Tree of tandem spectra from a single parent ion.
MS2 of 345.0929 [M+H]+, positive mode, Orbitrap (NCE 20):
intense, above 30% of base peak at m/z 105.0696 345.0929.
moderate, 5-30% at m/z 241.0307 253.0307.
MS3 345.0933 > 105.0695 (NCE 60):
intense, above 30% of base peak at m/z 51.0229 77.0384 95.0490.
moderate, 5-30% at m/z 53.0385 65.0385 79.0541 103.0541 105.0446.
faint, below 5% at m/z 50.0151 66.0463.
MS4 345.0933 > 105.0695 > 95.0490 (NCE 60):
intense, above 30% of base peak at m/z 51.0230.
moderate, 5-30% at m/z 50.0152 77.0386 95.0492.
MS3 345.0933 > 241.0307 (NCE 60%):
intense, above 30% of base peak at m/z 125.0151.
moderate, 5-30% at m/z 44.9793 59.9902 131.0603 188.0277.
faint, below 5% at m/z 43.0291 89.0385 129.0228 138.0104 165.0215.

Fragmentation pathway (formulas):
C17H18ClN4S+ -(C9H9ClN4S)-> C8H9+
C17H18ClN4S+ -(C8H8)-> C9H10ClN4S+
formula: C17H17ClN4S
name: 3-(4-chlorobenzyl)-5-[(2-methylbenzyl)sulfanyl]-4H-1,2,4-triazol-4-amine
smiles: Cc1ccccc1CSc1nnc(Cc2ccc(Cl)cc2)n1N
